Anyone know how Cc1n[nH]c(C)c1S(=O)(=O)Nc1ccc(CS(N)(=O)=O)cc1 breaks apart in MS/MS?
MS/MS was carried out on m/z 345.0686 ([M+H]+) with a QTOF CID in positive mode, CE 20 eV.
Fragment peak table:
106.0656;13%
159.0226;2%
264.0807;100%
266.0784;7%
345.0693;4%
Collision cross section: 164.4
